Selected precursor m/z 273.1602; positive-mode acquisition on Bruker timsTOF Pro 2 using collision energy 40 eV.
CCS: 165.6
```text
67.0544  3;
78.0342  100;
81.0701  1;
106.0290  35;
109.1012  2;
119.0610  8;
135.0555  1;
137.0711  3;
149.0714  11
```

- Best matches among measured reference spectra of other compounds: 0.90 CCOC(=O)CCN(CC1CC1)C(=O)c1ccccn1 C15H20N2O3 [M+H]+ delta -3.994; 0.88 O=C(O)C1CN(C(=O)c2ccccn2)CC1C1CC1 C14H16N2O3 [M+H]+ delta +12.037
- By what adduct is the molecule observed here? [M+H-NH3]+
- Candidate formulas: C16H23N3O2 (+1.5 ppm), C13H24FN3O3 (-2.4 ppm), C14H28NO3P (-4.2 ppm), C11H23F4N3O (+6.0 ppm); 9 CHNOPSFCl formulas within 10 ppm
- Formula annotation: C16H23N3O2
- Functional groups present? amide, pyridine
- SMILES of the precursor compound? NC(=O)CN(CCC1CCCCC1)C(=O)c1ccccn1
